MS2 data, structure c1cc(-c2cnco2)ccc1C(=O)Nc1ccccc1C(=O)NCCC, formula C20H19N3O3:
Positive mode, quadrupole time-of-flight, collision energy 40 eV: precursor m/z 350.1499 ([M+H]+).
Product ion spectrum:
(291.0768, 1.00) (C17H11N2O3+)
(236.0713, 0.68) (C15H10NO2+)
(144.0446, 0.52) (C9H6NO+)
(146.0241, 0.30) (C8H4NO2+)
(263.0818, 0.21) (C16H11N2O2+)
(248.0706, 0.18) (C16H10NO2+)
(116.0499, 0.14) (C8H6N+)
(250.0499, 0.11)
(120.0445, 0.07) (C7H6NO+)
(172.0406, 0.06) (C10H6NO2+)
(192.0822, 0.05)
(129.0339, 0.05) (C9H5O+)
(208.0766, 0.04) (C14H10NO+)
(89.0380, 0.04) (C7H5+)
(265.0980, 0.03) (C16H13N2O2+)
(262.0741, 0.03) (C16H10N2O2+)
Ion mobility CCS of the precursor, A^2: 203.2
